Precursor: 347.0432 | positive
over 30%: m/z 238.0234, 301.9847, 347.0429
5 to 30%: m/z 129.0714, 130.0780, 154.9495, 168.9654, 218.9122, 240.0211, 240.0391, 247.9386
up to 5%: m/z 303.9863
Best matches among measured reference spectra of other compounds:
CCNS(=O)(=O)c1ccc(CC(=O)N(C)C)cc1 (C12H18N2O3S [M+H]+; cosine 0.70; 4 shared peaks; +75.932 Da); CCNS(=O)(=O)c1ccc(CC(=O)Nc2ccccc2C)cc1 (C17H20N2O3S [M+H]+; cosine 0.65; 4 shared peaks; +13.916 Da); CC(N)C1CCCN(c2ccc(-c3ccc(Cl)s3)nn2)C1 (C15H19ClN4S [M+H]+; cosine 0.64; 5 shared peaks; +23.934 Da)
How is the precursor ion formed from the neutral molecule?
[M+H]+
Monoisotopic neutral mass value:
346.0351
Molecular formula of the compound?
C13H19BrN2O2S
Top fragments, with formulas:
303.9863 C10H13BrN2O2S+, 301.9847 C11H13BrNO2S+, 240.0391 C11H15BrN+, 238.0234 C11H13BrN+, 168.9654 C7H6Br+, 154.9495 C6H4Br+, 130.0780 C10H10+, 129.0714 C10H9+
Deduced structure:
CCNS(=O)(=O)N1CCC(c2ccc(Br)cc2)CC1
Instrument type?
Bruker timsTOF Pro 2
Energy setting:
20/40/60 eV combined
CCS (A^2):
175.1
